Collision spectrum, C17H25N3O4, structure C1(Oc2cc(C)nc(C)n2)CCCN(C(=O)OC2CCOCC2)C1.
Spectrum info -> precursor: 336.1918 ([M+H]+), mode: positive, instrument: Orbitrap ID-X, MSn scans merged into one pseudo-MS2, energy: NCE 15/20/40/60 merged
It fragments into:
above 30% of base peak: 84.0806 [C5H10N+] 128.0705 [C6H10NO2+] 212.1282 [C11H18NO3+]
5-30%: 41.0386 [C3H5+] 42.0338 [C2H4N+] 43.0178 [C2H3O+] 55.0541 [C4H7+] 56.0494 [C3H6N+] 57.0698 [C4H9+] 67.0541 [C5H7+] 84.0442 [C4H6NO+] 85.0647 [C5H9O+] 98.0962 [C6H12N+] 125.0708 [C6H9N2O+] 168.1383 [C10H18NO+] 336.1916 [C17H26N3O4+]
